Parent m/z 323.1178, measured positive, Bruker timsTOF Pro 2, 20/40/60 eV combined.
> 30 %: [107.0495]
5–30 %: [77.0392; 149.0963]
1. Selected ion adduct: [M+H]+
2. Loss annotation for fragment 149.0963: C4H6N4O2S
3. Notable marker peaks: 107.0495 = hydroxybenzyl, 77.0392 = phenyl
4. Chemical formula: C14H18N4O3S
5. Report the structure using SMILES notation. CC(C)Oc1ccc(CNC(=O)CSc2n[nH]c(=O)[nH]2)cc1
